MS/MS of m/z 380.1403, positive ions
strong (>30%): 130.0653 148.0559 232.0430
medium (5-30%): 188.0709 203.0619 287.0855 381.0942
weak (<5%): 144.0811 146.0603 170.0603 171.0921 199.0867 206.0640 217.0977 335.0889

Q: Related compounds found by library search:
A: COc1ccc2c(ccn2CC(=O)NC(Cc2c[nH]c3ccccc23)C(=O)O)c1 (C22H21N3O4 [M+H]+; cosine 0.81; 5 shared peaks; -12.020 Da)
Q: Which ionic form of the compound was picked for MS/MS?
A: [M+H]+
Q: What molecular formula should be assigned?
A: C21H18FN3O3
Q: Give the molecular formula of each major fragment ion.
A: 203.0619 C11H8FN2O+; 188.0709 C11H10NO2+; 170.0603 C11H8NO+; 148.0559 C9H7FN+; 130.0653 C9H8N+
Q: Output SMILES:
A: c1cccc2[nH]cc(CC(NC(=O)Cn3ccc4ccc(F)cc43)C(=O)O)c12
Q: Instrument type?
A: Orbitrap ID-X
Q: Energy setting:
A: NCE 30%
